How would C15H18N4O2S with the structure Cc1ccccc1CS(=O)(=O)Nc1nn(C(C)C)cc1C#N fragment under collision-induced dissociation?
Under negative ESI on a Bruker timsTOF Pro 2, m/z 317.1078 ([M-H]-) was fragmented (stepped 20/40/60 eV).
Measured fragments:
S (> 30 %):
133.052 148.075 212.038 317.108
M (5–30 %):
90.010 106.029 106.042 149.083
